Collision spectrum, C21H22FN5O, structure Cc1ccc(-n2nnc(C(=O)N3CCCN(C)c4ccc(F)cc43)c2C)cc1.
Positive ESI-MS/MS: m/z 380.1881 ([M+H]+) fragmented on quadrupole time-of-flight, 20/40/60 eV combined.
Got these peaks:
>30%: 380.1894 [C21H23FN5O+] 132.0817 332.1768 288.1169 317.1535 [C20H19N3O+] 91.0553 144.0817. 5-30%: 304.1507 289.1311 352.1830 172.0770 [C11H10NO+] 245.1088 302.1308 [C19H16N3O+] 151.0675 [C8H8FN2+] 174.0927 [C11H12NO+] 276.1345 143.0739 274.0994 [C17H12N3O+] 260.1173.
